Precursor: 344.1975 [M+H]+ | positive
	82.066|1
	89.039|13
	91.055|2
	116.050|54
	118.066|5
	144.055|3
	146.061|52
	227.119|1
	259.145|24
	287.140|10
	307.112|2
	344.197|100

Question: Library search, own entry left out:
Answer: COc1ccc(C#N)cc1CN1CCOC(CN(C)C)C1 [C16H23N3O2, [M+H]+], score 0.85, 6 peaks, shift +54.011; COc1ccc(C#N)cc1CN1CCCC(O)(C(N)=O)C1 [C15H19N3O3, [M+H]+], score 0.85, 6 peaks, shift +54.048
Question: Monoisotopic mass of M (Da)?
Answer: 343.1896
Question: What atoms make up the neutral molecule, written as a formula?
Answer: C19H25N3O3
Question: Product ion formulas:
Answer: 259.145 C15H19N2O2+, 146.061 C9H8NO+, 116.050 C8H6N+
Question: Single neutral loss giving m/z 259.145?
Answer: C4H7NO
Question: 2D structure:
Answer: C(#N)c1ccc(OC)c(CN2CCC(C(O)C(=O)NC3CC3)CC2)c1
Question: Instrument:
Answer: Bruker timsTOF Pro 2
Question: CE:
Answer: 20/40/60 eV combined
Question: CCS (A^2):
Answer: 182.8
